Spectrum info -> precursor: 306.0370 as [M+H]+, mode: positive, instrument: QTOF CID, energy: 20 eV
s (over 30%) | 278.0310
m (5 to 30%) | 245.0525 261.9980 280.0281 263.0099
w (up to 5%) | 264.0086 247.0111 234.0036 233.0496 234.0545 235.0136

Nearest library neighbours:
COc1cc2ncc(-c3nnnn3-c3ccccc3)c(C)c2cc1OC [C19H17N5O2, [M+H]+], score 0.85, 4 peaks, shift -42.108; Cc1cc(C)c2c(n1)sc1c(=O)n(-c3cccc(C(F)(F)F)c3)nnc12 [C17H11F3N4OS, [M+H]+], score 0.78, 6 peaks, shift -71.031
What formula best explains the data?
C13H11N3O2S2
What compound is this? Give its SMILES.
COc1cc2nc(C=Cc3csnn3)sc2cc1OC
Putative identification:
5,6-dimethoxy-2-[2-(1,2,3-thiadiazol-4-yl)ethenyl]-1,3-benzothiazole
